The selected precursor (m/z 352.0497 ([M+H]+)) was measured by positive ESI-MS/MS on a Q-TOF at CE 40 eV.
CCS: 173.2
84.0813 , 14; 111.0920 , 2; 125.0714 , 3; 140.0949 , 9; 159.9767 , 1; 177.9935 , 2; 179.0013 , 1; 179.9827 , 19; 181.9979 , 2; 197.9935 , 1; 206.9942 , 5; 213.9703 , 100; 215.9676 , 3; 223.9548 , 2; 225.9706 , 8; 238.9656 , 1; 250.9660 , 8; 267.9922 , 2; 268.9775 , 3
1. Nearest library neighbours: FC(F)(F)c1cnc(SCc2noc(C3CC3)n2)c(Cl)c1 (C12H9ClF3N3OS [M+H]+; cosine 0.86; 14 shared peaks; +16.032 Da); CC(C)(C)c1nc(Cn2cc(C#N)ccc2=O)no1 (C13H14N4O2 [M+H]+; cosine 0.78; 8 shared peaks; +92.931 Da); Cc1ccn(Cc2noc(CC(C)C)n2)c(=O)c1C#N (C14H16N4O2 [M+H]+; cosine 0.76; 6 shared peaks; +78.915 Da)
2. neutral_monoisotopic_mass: 351.0420
3. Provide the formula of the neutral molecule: C13H13ClF3N3OS
4. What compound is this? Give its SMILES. CC(C)(C)c1nc(CSc2ncc(C(F)(F)F)cc2Cl)no1
